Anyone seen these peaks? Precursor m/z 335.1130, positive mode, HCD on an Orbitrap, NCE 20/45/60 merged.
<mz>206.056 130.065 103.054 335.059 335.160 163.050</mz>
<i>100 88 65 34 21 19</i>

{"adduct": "[M+H]+", "formula": "C18H14N4O3", "smiles": "CC(NC(=O)Nc1ccc2c(c1)C(=O)NC2=O)c1ccc(C#N)cc1"}
